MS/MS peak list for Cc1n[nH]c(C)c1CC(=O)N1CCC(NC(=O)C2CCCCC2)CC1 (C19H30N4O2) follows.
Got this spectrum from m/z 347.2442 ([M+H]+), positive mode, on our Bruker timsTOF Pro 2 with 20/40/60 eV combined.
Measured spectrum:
strong (>30%): 347.2460 237.1719 109.0772
medium (5-30%): 137.0720 211.1814 83.0869 84.0825
weak (<5%): 220.1453 101.1085
Ion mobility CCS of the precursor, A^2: 189.7
